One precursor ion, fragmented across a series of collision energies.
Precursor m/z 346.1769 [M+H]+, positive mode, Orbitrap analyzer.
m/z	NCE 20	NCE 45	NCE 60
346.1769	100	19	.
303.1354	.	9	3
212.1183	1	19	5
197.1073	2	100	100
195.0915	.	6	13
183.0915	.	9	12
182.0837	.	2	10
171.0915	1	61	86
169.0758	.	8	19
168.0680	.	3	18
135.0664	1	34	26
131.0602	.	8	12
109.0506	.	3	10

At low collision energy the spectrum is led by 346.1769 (C19H20N7+); at high energy, 197.1073 (C13H13N2+) takes over.
MS2 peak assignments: 212.1183 C13H14N3+; 197.1073 C13H13N2+; 195.0915 C13H11N2+; 183.0915 C12H11N2+; 182.0837 C12H10N2+; 171.0915 C11H11N2+; 169.0758 C11H9N2+; 168.0680 C11H8N2+
Anyone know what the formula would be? C19H19N7
Write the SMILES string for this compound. n1ccn2c(C)nnc2c1N1CCC(c2ccc3cccnc3n2)CC1
